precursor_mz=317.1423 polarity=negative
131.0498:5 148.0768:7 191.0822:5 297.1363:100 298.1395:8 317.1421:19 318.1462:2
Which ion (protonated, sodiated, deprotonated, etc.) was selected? [M-H]-
exact_mass_neutral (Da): 318.1492
Which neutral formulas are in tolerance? C16H19FN4O2 (+1.2 ppm), C16H27FOS2 (+2.6 ppm), C13H23FN4O2S (-9.4 ppm), C16H24F2O2S (+9.6 ppm); 38 CHNOPSFCl formulas within 10 ppm
Write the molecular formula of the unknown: C16H19FN4O2
Output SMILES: O=C(NCc1cnn(CCF)c1)NC1CCc2c(O)cccc21
Instrument: Bruker timsTOF Pro 2
Collision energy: 20 eV
CCS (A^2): 169.2
